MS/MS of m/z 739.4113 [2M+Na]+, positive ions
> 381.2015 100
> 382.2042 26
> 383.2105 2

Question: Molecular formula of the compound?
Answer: C18H26N6O2
Question: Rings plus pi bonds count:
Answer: 9
Question: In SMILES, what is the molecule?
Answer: Cc1n[nH]c(C2CCOC2CN(C)C(=O)c2ccnn2CC2CCC2)n1
Question: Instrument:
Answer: Bruker timsTOF Pro 2
Question: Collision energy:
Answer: 40 eV
Question: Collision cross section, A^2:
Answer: 255.5
